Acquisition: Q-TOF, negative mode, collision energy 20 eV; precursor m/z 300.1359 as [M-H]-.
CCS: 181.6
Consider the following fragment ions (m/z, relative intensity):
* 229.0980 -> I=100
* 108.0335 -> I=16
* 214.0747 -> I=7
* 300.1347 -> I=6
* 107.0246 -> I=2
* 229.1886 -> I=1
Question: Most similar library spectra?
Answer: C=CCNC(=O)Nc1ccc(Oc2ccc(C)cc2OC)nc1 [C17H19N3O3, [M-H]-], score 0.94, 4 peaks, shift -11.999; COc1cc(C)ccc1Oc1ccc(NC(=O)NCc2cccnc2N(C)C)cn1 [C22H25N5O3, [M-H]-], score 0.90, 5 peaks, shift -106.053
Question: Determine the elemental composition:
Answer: C16H19N3O3
Question: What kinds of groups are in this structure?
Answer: methoxy, urea, benzene ring, pyridine
Question: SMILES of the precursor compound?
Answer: CCNC(=O)Nc1ccc(Oc2ccc(C)cc2OC)nc1
